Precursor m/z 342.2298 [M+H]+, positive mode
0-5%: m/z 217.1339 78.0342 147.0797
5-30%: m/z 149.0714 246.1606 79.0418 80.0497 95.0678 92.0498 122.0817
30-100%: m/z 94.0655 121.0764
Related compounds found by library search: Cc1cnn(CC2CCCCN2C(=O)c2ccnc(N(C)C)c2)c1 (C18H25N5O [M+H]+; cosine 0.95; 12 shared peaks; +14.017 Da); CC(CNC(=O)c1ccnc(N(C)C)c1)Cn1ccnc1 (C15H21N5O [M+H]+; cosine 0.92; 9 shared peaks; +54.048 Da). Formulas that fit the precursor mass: C19H27N5O (+2.8 ppm), C11H31N7O3S (+4.7 ppm), C14H33FN3O3P (-5.4 ppm), C14H27F4N5 (+6.6 ppm), C18H31NO5 (+6.7 ppm); 17 CHNOPSFCl formulas within 10 ppm. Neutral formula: C19H27N5O. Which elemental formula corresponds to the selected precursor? C19H28N5O+. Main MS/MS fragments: 246.1606 C14H20N3O+; 217.1339 C13H17N2O+; 149.0714 C8H9N2O+; 121.0764 C7H9N2+; 94.0655 C6H8N+; 92.0498 C6H6N+; 80.0497 C5H6N+; 79.0418 C5H5N+. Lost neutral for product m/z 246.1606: C5H8N2. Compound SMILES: Cc1cc(C)n(CC2CCCCN2C(=O)c2ccnc(N(C)C)c2)n1. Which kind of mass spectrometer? Bruker timsTOF Pro 2. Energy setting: 60 eV. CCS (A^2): 188.4.
